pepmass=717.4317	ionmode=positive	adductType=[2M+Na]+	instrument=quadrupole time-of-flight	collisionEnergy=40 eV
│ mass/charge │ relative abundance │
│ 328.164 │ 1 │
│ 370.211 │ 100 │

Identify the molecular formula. C19H29N3O3. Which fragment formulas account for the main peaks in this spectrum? 370.211 C19H29N3NaO3+. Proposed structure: COC1CC(C(=O)N(Cc2ccnc(OC(C)C)c2)C2CC2)N(C)C1.
